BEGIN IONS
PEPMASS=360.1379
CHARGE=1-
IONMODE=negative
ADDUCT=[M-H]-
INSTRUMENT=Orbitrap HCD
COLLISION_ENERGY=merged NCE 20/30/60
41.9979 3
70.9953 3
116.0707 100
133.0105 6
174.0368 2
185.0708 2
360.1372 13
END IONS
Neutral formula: C18H23N3O3S. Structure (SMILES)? CCCc1cc(-c2nc(CC(=O)NC(C(=O)O)C(C)C)cs2)ccn1.
